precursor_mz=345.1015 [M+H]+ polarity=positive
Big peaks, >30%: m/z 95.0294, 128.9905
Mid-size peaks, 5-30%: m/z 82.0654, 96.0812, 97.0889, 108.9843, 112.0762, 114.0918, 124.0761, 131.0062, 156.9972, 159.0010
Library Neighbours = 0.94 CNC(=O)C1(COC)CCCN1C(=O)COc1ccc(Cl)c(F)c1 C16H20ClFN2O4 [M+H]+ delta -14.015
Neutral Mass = 344.0939
Candidate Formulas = C15H18ClFN2O4 (+0.9 ppm), C19H12F4N2 (+1.6 ppm), C23H17ClO (-7.5 ppm), C13H26Cl2N2S2 (+8.1 ppm); 89 CHNOPSFCl formulas within 10 ppm
Formula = C15H18ClFN2O4
Precursor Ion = C15H19ClFN2O4+
Fragments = 131.0062 C6H5ClF+; 128.9905 C6H3ClF+; 124.0761 C7H10NO+; 114.0918 C6H12NO+; 95.0294 C6H4F+
Smiles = COCC1(C(N)=O)CCCN1C(=O)COc1ccc(Cl)c(F)c1
Name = 1-[2-(4-chloro-3-fluorophenoxy)acetyl]-2-(methoxymethyl)pyrrolidine-2-carboxamide
Instrument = Bruker timsTOF Pro 2
Collision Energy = 60 eV
Ccs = 240.1
